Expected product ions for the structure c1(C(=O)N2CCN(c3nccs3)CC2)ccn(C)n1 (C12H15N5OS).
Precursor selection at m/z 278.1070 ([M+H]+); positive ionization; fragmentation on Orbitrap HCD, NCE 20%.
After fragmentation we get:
mz_array <- c(109.0397, 127.0503, 152.0819, 168.0592, 278.1075)
intensity_array <- c(44, 48, 14, 3, 100)
label <- c("C5H5N2O+", NA, "C7H10N3O+", "C7H10N3S+", "C12H16N5OS+")
